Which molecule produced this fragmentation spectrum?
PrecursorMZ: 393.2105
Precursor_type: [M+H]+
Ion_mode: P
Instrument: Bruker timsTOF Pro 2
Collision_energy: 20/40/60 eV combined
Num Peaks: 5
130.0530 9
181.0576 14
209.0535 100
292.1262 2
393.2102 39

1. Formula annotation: C20H26F2N4O2
2. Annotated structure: CC1CN(C2CCN(C(=O)c3ccc4c(c3)nc(C(F)F)n4C)CC2)CCO1
3. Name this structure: 2-(difluoromethyl)-1-methyl-5-[4-(2-methylmorpholin-4-yl)piperidine-1-carbonyl]-1H-1,3-benzodiazole
